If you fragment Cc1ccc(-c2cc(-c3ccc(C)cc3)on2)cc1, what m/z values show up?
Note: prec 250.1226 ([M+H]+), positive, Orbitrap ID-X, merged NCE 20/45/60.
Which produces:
65.0383 (5)
79.0539 (5) C6H7+
91.0539 (42) C7H7+
95.0489 (3)
103.0540 (7)
105.0696 (6)
106.0649 (4)
109.0645 (13)
118.0649 (21) C8H8N+
119.0489 (48)
130.0649 (6) C9H8N+
206.0964 (2) C15H12N+
207.1043 (5) C15H13N+
221.1200 (3) C16H15N+
250.1227 (100) C17H16NO+
